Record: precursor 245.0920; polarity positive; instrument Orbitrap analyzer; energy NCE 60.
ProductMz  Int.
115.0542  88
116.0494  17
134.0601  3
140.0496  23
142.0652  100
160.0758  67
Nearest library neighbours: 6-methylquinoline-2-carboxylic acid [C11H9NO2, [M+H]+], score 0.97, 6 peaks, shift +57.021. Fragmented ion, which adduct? [M+H]+. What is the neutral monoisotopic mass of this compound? 244.0848. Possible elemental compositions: C13H12N2O3 (-0.3 ppm), C5H14ClFN6O2 (-1.5 ppm), C6H18ClN4O2P (-3.6 ppm); 11 CHNOPSFCl formulas within 5 ppm. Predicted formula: C13H12N2O3. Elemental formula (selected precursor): C13H13N2O3+. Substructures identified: carboxylic acid; amide; benzene ring; pyridine. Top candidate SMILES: c12ccccc1nc(C(=O)NCC(=O)O)cc2C.
